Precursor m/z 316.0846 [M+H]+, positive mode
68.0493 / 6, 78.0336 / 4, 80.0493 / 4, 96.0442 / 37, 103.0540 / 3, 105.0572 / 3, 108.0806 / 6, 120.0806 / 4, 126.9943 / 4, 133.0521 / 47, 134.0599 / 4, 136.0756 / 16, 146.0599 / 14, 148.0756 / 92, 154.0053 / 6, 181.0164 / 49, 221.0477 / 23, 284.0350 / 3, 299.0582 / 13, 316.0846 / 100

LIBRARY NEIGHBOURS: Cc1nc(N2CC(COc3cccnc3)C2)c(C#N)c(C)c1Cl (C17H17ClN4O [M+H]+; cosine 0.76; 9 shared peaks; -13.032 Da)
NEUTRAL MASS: 315.0775
CANDIDATE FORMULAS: C16H14ClN3O2 (-0.4 ppm), C12H15FN3O4P (-3.5 ppm), C11H14ClF4N3O (+3.7 ppm); 24 CHNOPSFCl formulas within 5 ppm
FORMULA: C16H14ClN3O2
FRAGMENTS: 299.0582 C16H12ClN2O2+; 221.0477 C11H10ClN2O+; 181.0164 C8H6ClN2O+; 148.0756 C9H10NO+; 146.0599 C9H8NO+; 136.0756 C8H10NO+; 108.0806 C7H10N+; 96.0442 C5H6NO+
NEUTRAL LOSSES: H3N (ammonia) to 299.0582
GROUPS: benzene ring, pyridine, aryl chloride
SMILES: Clc1ccc2oc(N3CC(COc4cccnc4)C3)nc2c1
INSTRUMENT: Orbitrap ID-X
COLLISION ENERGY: NCE 20/30/60 merged
